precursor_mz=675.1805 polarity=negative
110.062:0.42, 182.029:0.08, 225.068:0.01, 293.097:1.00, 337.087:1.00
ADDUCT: [2M-H]-
NEUTRAL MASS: 338.0936
FORMULA: C15H18N2O5S
PRECURSOR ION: C30H35N4O10S2-
SMILES: O=C(O)C1(C(=O)N2CCN(S(=O)(=O)c3ccccc3)CC2)CC1
NAME: 1-[4-(benzenesulfonyl)piperazine-1-carbonyl]cyclopropane-1-carboxylic acid
INSTRUMENT: Bruker timsTOF Pro 2
COLLISION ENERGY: stepped 20/40/60 eV
CCS: 235.7
